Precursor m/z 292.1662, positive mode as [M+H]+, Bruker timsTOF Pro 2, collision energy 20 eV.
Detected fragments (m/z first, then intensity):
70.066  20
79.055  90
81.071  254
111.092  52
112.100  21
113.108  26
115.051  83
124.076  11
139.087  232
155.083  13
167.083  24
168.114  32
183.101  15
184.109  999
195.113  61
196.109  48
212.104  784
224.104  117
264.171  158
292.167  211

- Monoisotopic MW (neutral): 291.1583
- Parent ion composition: C15H22N3O3+
- Fragmentation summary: 212.104 C9H14N3O3+, 184.109 C8H14N3O2+, 81.071 C6H9+
- m/z 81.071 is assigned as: C6H9+
- The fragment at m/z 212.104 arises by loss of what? C6H8
- Neutral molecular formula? C15H21N3O3
- Count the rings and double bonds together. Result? 7
- Which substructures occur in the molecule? amide, lactam, piperazine
- Structure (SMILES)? C1C(=O)N(C2CC2)CCN1C(=O)C(=O)N1CCC12CCC2
